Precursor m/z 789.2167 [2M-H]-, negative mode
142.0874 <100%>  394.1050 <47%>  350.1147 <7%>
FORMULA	C18H19F2N3O3S
FRAGMENTS	142.0874 C7H12NO2-
SMILES	C1CN(C(=O)Nc2ncc(Cc3ccc(F)c(F)c3)s2)CC(C)C1C(=O)O
INSTRUMENT	Bruker timsTOF Pro 2
COLLISION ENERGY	stepped 20/40/60 eV
CCS	277.2
